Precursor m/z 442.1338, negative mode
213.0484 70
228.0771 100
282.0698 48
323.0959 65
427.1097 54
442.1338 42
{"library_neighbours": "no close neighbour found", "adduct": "[M-H]-", "formula": "C24H21N5O2S", "fragments": "427.1097 C23H17N5O2S-; 228.0771 C12H10N3O2-; 213.0484 C12H9N2S-", "smiles": "Cc1nn(-c2ccccc2)c2sc(C(=O)Nc3c(C)n(C)n(-c4ccccc4)c3=O)cc12", "instrument": "Orbitrap ID-X", "collision_energy": "NCE 20%"}
